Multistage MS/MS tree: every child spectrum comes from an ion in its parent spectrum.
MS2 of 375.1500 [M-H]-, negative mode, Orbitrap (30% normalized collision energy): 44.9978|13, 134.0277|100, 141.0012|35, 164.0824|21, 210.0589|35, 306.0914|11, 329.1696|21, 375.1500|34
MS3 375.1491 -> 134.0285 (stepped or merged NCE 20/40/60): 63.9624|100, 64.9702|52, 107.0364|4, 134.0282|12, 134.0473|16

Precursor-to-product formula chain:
C18H23N4O3S- -(C14H15N3O)-> C4H8NO2S-
formula	C18H24N4O3S
smiles	Cn1cc(CCCNC(=O)c2cccc(S(=O)(=O)N3CCCC3)c2)cn1
